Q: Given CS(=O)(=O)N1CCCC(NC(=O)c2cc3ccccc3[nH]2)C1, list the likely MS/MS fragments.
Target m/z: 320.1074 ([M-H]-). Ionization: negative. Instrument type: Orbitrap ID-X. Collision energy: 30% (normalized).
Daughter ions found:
242.129	100
93.996	47
320.107	43
225.103	22
116.050	12
159.056	10
78.985	6
41.998	2
